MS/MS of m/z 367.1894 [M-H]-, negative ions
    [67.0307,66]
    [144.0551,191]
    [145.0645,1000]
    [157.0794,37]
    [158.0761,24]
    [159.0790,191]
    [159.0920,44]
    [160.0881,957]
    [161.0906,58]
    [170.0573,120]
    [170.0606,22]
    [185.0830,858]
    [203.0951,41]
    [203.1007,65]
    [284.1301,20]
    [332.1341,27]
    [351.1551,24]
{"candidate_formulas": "C16H25FN6O3 (-1.5 ppm), C19H24N6O2 (+1.6 ppm), C23H28O4 (-5.7 ppm), C15H30ClFN4O3 (-6.4 ppm), C17H23F3N6 (+8.3 ppm); 53 CHNOPSFCl formulas within 10 ppm", "formula": "C19H24N6O2", "precursor_ion": "C19H23N6O2-", "fragments": "203.0951 C10H11N4O-; 185.0830 C10H9N4-; 160.0881 C9H10N3-; 67.0307 C3H3N2-", "smiles": "C1C(Cn2ccnc2)CC(O)C1NC(=O)c1ccc2[nH]c(N(C)C)nc2c1", "instrument": "Bruker timsTOF Pro 2", "collision_energy": "60 eV", "ccs": "203.6"}
